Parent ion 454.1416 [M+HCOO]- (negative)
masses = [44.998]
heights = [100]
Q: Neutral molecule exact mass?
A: 409.1438
Q: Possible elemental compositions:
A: C22H20FN3O4 (-0.9 ppm), C18H24F4NO3P (+1.0 ppm), C11H29Cl2N7O3S (+1.1 ppm), C22H26ClF2NS (-2.1 ppm); 81 CHNOPSFCl formulas within 5 ppm
Q: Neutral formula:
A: C22H20FN3O4
Q: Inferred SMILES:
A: c1cc(F)cc2oc(-c3ccc(C(=O)N4CCN(C(=O)C5(O)CC5)CC4)cc3)nc12
Q: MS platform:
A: Orbitrap ID-X
Q: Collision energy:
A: NCE 60
